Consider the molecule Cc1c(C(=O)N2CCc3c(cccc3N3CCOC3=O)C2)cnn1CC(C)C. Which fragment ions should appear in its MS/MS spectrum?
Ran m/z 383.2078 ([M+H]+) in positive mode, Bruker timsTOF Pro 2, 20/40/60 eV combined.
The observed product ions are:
- > 30 %: 383.2086 [C21H27N4O3+], 165.1033 [C9H13N2O+], 109.0405 [C5H5N2O+]
- 5–30 %: 245.0930 [C13H13N2O3+], 219.1136 [C12H15N2O2+], 202.0876 [C12H12NO2+], 158.0977 [C11H12N+], 143.0739 [C10H9N+], 130.0665 [C9H8N+]
- ≤ 5 %: 203.0859, 117.0652, 116.0626 [C9H8+], 115.0553 [C9H7+]
